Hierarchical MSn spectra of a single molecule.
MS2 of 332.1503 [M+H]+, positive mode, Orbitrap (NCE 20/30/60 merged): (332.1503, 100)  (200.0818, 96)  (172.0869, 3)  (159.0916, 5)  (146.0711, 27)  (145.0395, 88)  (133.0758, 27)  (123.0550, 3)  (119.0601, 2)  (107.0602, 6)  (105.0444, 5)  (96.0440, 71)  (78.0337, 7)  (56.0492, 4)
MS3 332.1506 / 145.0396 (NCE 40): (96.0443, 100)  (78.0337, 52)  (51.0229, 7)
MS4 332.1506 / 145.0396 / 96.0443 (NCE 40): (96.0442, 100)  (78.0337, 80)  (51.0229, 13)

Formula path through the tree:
C19H18N5O+, minus C11H13N3 gives C8H5N2O+
1. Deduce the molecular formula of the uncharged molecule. C19H17N5O
2. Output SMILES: Cc1nc2ccccc2n1C1CN(c2cc(=O)n3ccccc3n2)C1
